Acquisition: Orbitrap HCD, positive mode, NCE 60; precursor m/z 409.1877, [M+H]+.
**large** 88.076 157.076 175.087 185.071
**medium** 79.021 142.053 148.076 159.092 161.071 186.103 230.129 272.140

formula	C22H24N4O4
fragments	272.140 C15H18N3O2+; 185.071 C11H9N2O+; 159.092 C10H11N2+; 157.076 C10H9N2+; 88.076 C4H10NO+
rdbe	13
smiles	Cc1cc(C(C)Nc2ccccc2C(=O)O)c2nc(N3CCOCC3)cc(=O)n2c1
